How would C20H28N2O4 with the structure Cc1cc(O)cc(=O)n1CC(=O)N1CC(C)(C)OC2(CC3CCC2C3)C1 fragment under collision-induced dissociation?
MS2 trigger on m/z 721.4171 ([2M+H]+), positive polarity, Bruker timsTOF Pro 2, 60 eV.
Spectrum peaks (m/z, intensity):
S (>30%) at m/z 166.050 [C8H8NO3+].
M (5-30%) at m/z 138.056 [C7H8NO2+] 196.171 [C12H22NO+].
W (<5%) at m/z 178.160 [C12H20N+].
Collision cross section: 272.9
